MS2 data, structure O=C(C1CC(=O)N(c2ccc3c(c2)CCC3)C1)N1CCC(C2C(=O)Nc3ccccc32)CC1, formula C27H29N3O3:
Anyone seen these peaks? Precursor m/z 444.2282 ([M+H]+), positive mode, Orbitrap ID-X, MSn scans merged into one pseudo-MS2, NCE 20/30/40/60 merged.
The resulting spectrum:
# high
146.096 299.139
# mid
67.054 91.054 115.054 117.070 118.065 118.078 132.044 172.112 200.107 444.228
# low
65.038 89.038 166.086 271.144
